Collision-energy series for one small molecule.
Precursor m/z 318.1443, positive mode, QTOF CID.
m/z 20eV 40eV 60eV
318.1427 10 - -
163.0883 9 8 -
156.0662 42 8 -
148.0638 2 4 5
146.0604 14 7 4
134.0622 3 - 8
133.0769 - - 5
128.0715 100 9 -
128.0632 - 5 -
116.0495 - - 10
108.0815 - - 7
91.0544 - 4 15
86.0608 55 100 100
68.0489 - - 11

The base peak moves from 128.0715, C6H10NO2+, at the lowest energy to 86.0608, C4H8NO+, at the highest.
Adduct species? [M+H]+
Annotate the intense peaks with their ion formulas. 128.0715 C6H10NO2+; 91.0544 C7H7+; 86.0608 C4H8NO+; 68.0489 C4H6N+
What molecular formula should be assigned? C16H19N3O4
Any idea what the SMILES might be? CC(=O)N1CC(O)CC1c1nc(COc2ccccc2C)no1
